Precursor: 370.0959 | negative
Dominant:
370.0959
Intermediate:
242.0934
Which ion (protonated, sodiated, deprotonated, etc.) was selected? [M-H]-
Candidate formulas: C19H18ClN3O3 (-1.3 ppm), C12H17F4N5O2S (-2.0 ppm), C11H15FN9O3P (+3.3 ppm), C20H13N5O3 (+3.6 ppm), C15H19FN3O5P (-3.9 ppm); 56 CHNOPSFCl formulas within 5 ppm
State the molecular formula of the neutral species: C19H18ClN3O3
Ion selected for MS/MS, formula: C19H17ClN3O3-
Which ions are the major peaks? 242.0934 C13H12N3O2-
Q: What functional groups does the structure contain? amide, benzene ring, pyrrolidine, imidazole, aryl chloride
Report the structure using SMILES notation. Cn1c(=O)[nH]c2cc(C(=O)N3CCC(Oc4ccccc4Cl)C3)ccc21
MS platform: Orbitrap ID-X
Energy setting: NCE 20
